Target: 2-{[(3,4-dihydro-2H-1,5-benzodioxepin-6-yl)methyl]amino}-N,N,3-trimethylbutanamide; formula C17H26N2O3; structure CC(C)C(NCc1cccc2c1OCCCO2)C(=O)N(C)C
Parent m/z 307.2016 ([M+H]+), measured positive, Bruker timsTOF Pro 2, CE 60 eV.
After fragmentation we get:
135.045[100] = C8H7O2+,
77.039[75] = C6H5+,
79.055[37] = C6H7+,
105.034[27] = C7H5O+,
123.045[20] = C7H7O2+,
91.055[20] = C7H7+,
107.050[20] = C7H7O+,
115.055[15] = C9H7+,
163.077[12] = C10H11O2+,
117.071[10] = C9H9+,
95.050[9] = C6H7O+,
122.037[7] = C7H6O2+
